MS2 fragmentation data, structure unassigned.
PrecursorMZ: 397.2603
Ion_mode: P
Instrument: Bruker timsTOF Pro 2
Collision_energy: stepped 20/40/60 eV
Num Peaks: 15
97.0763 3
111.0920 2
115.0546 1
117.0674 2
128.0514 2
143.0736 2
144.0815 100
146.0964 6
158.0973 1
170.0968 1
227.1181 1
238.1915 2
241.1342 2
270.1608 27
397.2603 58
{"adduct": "[M+H]+", "formula": "C23H32N4O2", "smiles": "Cc1cc2ccccc2n1CC(=O)N1CCN(CC(=O)N2CCCCCC2)CC1"}
